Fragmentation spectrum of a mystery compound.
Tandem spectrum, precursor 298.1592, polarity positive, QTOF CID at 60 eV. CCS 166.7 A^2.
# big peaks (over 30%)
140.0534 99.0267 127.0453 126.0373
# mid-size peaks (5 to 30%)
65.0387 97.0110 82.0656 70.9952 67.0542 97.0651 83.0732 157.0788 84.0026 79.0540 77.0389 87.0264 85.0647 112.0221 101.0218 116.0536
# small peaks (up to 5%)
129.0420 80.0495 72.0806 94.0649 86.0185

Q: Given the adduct [M+H]+, what is the neutral mass? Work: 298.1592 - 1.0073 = 297.1519 Da.
For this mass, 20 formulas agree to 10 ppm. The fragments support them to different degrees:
C11H24FN3O3S -1.1 ppm, 60%
C14H23N3O2S +2.8 ppm, 99%
C11H21F2N3O4 +6.4 ppm, 86%
C16H21F2NO2 -7.1 ppm, 92%
C9H21F2N7S -9.4 ppm, 96%
Fragment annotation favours C14H23N3O2S, with a +2.8 ppm error and RDBE of 5.
The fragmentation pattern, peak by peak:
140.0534 C7H10NS+, loss of C7H14N2O2
127.0453 C6H9NS+, loss of C8H15N2O2
126.0373 C6H8NS+, loss of C8H16N2O2
97.0651 C6H9O+, loss of C8H15N3OS
97.0110 C5H5S+, loss of C9H19N3O2
83.0732 C5H9N+, loss of C9H15N2O2S
82.0656 C5H8N+, loss of C9H16N2O2S
67.0542 C5H7+, loss of C9H17N3O2S
65.0387 C5H5+, loss of C9H19N3O2S
Explained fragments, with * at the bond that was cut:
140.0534 *CCc1sc(C)nc1C
127.0453 *Cc1sc(C)nc1C
126.0373 *Cc1sc(C)nc1C
97.0651 *CC1(*)CCOCC1
Answer: C14H23N3O2S, Cc1nc(C)c(CCNC(=O)C2(CN)CCOCC2)s1
